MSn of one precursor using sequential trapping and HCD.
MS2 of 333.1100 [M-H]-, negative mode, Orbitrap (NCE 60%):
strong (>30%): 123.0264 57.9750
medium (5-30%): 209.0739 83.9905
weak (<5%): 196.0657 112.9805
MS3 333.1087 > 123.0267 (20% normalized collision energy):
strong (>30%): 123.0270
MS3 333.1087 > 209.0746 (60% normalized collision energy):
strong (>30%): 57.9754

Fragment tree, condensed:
C17H21N2OS2- -(C10H14N2OS)-> C7H7S-
C17H21N2OS2- -(C7H8S)-> C10H13N2OS-
Q: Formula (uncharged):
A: C17H22N2OS2
Q: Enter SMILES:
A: O=C1C(CSCc2ccccc2)NC(=S)N1C1CCCCC1
